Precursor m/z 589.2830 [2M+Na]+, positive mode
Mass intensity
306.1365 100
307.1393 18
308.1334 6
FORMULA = C12H21N5OS
INSTRUMENT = Bruker timsTOF Pro 2
COLLISION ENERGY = 20 eV
CCS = 243.0
